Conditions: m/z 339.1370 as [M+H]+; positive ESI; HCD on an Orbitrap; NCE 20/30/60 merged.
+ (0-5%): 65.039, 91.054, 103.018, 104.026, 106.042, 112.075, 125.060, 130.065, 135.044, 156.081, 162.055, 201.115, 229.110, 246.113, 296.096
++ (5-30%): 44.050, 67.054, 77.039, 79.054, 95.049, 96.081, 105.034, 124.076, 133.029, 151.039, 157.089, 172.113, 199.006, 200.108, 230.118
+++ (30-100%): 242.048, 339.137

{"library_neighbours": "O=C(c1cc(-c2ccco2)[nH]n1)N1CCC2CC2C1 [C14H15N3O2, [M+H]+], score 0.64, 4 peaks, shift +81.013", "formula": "C16H22N2O4S", "precursor_ion": "C16H23N2O4S+", "smiles": "C=C1CCN(C(=O)c2ccc(OC)c(S(=O)(=O)N(C)C)c2)CC1"}
